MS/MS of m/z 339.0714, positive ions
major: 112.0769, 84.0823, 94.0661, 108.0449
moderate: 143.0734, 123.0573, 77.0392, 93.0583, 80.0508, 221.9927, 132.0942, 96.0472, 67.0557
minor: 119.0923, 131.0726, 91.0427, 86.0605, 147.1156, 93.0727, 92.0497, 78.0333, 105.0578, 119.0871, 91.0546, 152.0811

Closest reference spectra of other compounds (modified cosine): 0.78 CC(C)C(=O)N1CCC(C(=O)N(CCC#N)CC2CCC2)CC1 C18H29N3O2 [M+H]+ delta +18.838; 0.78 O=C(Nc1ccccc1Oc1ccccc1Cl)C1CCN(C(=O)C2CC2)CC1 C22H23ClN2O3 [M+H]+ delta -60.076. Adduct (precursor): [M+H]+. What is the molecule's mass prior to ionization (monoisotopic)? 338.0630. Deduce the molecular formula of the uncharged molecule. C15H19BrN2O2. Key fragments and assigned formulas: 112.0769 C6H10NO+; 94.0661 C6H8N+; 84.0823 C5H10N+. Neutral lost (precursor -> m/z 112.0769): C9H10BrNO. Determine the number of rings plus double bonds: 7. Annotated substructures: amide; benzene ring; piperidine; aryl bromide. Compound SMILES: CCC(=O)N1CCC(C(=O)Nc2ccc(Br)cc2)CC1. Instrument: Bruker timsTOF Pro 2. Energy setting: 60 eV.
